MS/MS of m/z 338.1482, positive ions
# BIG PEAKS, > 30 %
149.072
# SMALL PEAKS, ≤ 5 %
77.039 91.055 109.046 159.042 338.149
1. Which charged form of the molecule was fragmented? [M+H]+
2. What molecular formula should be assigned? C17H18F3N3O
3. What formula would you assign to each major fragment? 149.072 C8H9N2O+
4. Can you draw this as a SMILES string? CN(C(=O)c1cc2n(n1)CCCC2)C(c1ccccc1)C(F)(F)F
5. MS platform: Bruker timsTOF Pro 2
6. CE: stepped 20/40/60 eV
7. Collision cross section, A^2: 171.8
